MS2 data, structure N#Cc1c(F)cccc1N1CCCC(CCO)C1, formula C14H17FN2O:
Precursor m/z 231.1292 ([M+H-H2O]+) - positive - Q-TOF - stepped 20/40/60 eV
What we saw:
Major: 231.1300 | Moderate: 147.0360 149.0513 163.0675 172.0561 185.0644 186.0714 187.0667 201.0828 203.0989 214.1036 | Minor: 100.0181 120.0251 122.0407 198.0717 202.0923
